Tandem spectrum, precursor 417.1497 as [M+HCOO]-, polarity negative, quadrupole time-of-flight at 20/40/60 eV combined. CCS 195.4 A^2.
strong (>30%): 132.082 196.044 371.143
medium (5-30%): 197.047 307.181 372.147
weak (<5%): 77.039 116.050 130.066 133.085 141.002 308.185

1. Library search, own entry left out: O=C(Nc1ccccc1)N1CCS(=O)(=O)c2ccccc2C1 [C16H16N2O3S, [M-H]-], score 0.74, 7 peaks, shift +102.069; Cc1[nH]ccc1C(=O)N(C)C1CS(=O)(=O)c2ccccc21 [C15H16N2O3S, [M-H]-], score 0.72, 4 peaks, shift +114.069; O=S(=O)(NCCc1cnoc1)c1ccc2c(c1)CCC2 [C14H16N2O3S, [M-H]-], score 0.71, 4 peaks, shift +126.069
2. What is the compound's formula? C20H24N2O3S
3. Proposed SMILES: CC(CCc1ccccc1)NC(=O)N1CCS(=O)(=O)c2ccccc2C1
